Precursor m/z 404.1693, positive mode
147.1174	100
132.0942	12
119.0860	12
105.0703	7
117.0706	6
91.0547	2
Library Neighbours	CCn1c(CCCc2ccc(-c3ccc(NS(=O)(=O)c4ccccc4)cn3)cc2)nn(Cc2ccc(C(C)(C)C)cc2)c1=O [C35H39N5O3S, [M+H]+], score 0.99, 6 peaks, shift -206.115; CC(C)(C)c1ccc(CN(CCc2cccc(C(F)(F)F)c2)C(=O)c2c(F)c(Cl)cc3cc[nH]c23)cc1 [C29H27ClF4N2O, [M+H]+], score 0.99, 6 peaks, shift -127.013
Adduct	[M+H]+
Formula	C22H26FNO3S
Precursor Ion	C22H27FNO3S+
Fragments	119.0860 C9H11+
Diagnostic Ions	91.0547 = benzyl/tropylium
Smiles	CC(C)(C)c1ccc(CN(C(=O)c2ccccc2F)C2CCS(=O)(=O)C2)cc1
Instrument	Bruker timsTOF Pro 2
Collision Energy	40 eV
Ccs	210.7
